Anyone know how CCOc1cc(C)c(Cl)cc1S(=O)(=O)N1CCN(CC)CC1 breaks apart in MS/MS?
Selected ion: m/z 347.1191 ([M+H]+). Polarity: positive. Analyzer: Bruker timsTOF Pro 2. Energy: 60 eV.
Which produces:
strong (>30%): 72.0809
medium (5-30%): 99.0920 70.0653
weak (<5%): 160.9821 113.1076 113.0151 112.0079 97.0105 84.0809 84.0680 77.0388 71.0729
CCS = 179.2
